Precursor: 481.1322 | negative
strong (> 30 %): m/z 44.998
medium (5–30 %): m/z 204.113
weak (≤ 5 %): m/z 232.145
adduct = [M+HCOO]-
neutral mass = 436.1336
formula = C20H25ClN4O3S
precursor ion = C21H26ClN4O5S-
smiles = CCn1c(CNC(=O)C2CCC2)nc2c1CN(S(=O)(=O)c1ccc(Cl)cc1)CC2
instrument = Orbitrap ID-X
collision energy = NCE 60%
